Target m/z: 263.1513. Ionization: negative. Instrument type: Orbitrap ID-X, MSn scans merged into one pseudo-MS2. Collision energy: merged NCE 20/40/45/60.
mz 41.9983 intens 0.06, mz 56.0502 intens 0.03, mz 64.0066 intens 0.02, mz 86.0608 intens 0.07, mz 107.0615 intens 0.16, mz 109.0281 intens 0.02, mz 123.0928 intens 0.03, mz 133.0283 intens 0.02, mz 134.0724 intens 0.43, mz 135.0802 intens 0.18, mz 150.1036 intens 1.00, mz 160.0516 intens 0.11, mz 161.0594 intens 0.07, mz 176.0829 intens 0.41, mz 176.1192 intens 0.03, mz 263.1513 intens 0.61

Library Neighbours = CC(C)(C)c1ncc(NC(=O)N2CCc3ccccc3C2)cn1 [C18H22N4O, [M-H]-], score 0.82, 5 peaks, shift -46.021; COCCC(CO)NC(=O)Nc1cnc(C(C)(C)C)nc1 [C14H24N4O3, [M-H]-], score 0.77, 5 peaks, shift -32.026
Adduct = [M-H]-
Candidate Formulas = C13H20N4O2 (-0.2 ppm), C13H28OS2 (+1.6 ppm), C8H21ClN8 (+3.1 ppm), C10H21FN4O3 (-4.5 ppm), C12H24O6 (+4.9 ppm)
Formula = C13H20N4O2
Fragments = 176.0829 C9H10N3O-; 150.1036 C8H12N3-; 134.0724 C7H8N3-
Neutral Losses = C4H9NO (morpholine) to 176.0829
Diagnostic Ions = 41.9983 = cyanate
Smiles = CC(C)(C)c1ncc(NC(=O)N2CCOCC2)cn1
